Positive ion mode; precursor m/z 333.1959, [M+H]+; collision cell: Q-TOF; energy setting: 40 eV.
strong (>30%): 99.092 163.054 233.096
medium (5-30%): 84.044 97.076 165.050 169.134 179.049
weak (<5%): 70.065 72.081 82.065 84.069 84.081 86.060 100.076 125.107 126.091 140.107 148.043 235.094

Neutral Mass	332.1882
Precursor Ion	C14H29N4O3S+
Fragments	233.096 C9H17N2O3S+, 169.134 C9H17N2O+, 165.050 C8H9N2S+, 99.092 C5H11N2+, 97.076 C5H9N2+, 86.060 C4H8NO+, 84.044 C4H6NO+, 70.065 C4H8N+
Formula	C14H28N4O3S
Rdbe	3
Groups	tertiary amine, sulfonamide, piperidine, piperazine, morpholine
Smiles	CN1CCN(S(=O)(=O)N2CCC(N3CCOCC3)CC2)CC1
